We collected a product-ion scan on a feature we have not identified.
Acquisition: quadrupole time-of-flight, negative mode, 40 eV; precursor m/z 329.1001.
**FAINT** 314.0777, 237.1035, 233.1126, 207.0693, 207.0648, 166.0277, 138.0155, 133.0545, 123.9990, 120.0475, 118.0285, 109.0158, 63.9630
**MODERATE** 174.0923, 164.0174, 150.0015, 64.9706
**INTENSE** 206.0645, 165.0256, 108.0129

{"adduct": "[M-H]-", "formula": "C14H22N2O3S2", "smiles": "CCNS(=O)(=O)C1CCN(Cc2ccc(S(C)=O)cc2)C1"}
